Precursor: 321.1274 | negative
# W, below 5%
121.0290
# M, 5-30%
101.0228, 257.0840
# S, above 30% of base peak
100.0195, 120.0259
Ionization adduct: [M-H]-. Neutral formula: C17H15FN6. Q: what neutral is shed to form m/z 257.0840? CH5FN2. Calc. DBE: 13. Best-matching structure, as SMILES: Cc1ccc(NCc2cc(C#N)ccc2F)cc1-n1nnnc1C. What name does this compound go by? 4-fluoro-3-({[4-methyl-3-(5-methyl-1H-1,2,3,4-tetrazol-1-yl)phenyl]amino}methyl)benzonitrile. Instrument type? Bruker timsTOF Pro 2. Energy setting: 40 eV. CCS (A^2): 178.7.
